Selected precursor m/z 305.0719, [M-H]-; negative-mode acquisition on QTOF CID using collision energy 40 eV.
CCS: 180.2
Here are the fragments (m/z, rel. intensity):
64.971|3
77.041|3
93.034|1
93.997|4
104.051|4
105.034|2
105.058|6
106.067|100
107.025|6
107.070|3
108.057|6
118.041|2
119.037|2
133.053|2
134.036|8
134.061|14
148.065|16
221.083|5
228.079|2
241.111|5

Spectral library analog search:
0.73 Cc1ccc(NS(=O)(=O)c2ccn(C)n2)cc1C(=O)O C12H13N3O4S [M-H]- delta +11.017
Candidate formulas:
C13H12ClFN6 (-1.4 ppm), C13H14N4O3S (+1.7 ppm), C12H16ClFN2O4 (+3.0 ppm), C10H20F2O4S2 (+6.8 ppm), C7H19ClN4O5S (+8.8 ppm); 65 CHNOPSFCl formulas within 10 ppm
From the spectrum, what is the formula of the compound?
C13H14N4O3S
MS2 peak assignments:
134.061 C8H8NO-, 134.036 C6H4N3O-, 106.067 C7H8N-
Notes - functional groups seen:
amide; sulfonamide; benzene ring; pyrimidine
Resolved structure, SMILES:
CNS(=O)(=O)c1ccc(C(=O)NCc2ncccn2)cc1
